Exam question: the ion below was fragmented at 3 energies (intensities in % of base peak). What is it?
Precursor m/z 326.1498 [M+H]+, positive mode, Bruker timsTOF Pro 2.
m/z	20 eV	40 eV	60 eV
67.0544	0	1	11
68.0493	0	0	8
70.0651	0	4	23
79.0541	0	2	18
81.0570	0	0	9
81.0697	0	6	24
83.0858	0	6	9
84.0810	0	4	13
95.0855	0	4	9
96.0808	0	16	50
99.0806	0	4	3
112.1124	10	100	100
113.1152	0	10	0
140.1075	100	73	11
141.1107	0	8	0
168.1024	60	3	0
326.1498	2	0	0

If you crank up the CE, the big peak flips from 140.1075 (C8H14NO+) to 112.1124 (C7H14N+).
{"formula": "C18H19N3O3", "smiles": "O=C1CCCCCCN1Cc1nc(-c2cc3ccccc3o2)no1"}
